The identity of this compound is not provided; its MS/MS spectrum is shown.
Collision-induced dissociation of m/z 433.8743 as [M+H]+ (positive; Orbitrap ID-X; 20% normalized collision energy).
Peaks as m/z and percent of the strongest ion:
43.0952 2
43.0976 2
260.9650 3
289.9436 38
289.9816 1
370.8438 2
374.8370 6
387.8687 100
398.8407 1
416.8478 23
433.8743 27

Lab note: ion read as [M+H]+, so M = 433.8743 - 1.0073 = 432.8670 Da.
Allowing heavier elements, C9H9I2NO3 fits at -0.4 ppm (RDBE 5).
Interpreting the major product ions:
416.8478 C9H7I2O3+, loss of ammonia (H3N)
387.8687 C8H8I2NO+, loss of formic acid (or H2O + CO) (CH2O2)
289.9436 C9H7IO3+, loss of H3IN
260.9650 C8H8INO+, loss of CH2IO2
Likely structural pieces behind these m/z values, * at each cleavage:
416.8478 *C(Cc1cc(I)c(O)c(I)c1)C(=O)O
387.8687 *C(N)Cc1cc(I)c(O)c(I)c1
Name: 3,5-Diiodo-L-tyrosine; Formula: C9H9I2NO3; SMILES: NC(Cc1cc(I)c(O)c(I)c1)C(=O)O
